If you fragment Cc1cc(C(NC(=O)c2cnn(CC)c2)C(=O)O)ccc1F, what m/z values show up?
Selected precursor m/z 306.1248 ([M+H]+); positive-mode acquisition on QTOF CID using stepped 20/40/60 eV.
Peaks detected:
peak_mz <- c(123.0556, 95.0242, 138.0717, 111.0610, 167.0506, 109.0452, 139.0560, 140.0824)
rel <- c(100, 71, 7, 4, 3, 3, 2, 2)
